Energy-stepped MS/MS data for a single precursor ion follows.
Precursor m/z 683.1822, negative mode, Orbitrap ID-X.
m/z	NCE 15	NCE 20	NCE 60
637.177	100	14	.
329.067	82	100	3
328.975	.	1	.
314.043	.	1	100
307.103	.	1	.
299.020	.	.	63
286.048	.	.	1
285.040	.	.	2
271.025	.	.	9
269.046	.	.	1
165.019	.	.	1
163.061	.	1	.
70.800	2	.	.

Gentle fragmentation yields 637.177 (C29H33O16-) as the main ion, while stronger fragmentation makes 314.043 (C16H10O7-) the main ion.
Q: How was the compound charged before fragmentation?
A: [M+HCOO]-
Q: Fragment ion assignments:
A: 637.177 C29H33O16-, 329.067 C17H13O7-, 314.043 C16H10O7-, 299.020 C15H7O7-
Q: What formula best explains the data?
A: C29H34O16
Q: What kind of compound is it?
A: Phenylpropanoids and polyketides > Flavonoids
Q: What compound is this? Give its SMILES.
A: COc1cc(O)c2c(=O)c(OC3OC(COC4OC(C)C(O)C(O)C4O)C(O)C(O)C3O)c(-c3ccc(OC)c(O)c3)oc2c1
Q: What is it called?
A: Ombuoside
Q: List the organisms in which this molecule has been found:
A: Gynostemma pentaphyllum
